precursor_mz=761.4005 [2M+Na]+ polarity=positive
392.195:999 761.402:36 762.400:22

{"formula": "C21H27N3O3", "fragments": "392.195 C21H27N3NaO3+", "instrument": "Bruker timsTOF Pro 2", "collision_energy": "20/40/60 eV combined", "ccs": "271.5"}
